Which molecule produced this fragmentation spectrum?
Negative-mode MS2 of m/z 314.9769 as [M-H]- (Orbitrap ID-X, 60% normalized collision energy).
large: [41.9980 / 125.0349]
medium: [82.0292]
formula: C12H10Cl2N2O2S
smiles: O=c1cc(CSCc2ccc(Cl)c(Cl)c2)[nH]c(=O)[nH]1
name: 6-{[(3,4-dichlorobenzyl)sulfanyl]methyl}-2,4(1H,3H)-pyrimidinedione
